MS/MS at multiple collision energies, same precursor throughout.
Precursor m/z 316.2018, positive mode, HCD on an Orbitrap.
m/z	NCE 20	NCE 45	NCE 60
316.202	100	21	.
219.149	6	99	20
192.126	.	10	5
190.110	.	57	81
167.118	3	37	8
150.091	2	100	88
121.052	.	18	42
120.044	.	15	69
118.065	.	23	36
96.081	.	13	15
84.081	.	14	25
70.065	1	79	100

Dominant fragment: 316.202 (C18H26N3O2+) at low energy, 70.065 (C4H8N+) at high energy.
Q: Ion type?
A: [M+H]+
Q: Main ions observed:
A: 219.149 C13H19N2O+, 192.126 C11H16N2O+, 190.110 C11H14N2O+, 167.118 C9H15N2O+, 150.091 C9H12NO+, 121.052 C7H7NO+, 120.044 C7H6NO+, 118.065 C8H8N+
Q: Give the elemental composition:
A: C18H25N3O2
Q: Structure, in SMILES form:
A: C1CN(c2ccccc2OC)CCN1C1CCN(C2CC2)C1=O
